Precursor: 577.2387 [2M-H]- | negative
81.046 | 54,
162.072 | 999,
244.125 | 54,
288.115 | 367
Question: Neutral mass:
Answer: 289.1227
Question: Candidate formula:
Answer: C15H16FN3O2
Question: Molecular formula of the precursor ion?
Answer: C30H31F2N6O4-
Question: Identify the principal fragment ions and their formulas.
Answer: 288.115 C15H15FN3O2-; 162.072 C10H9FN-; 81.046 C4H5N2-
Question: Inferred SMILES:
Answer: n1(C)ccnc1CN1CC(C(=O)O)Cc2cc(F)ccc21
Question: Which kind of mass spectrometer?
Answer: Bruker timsTOF Pro 2
Question: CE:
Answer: 60 eV
Question: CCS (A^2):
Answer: 228.2
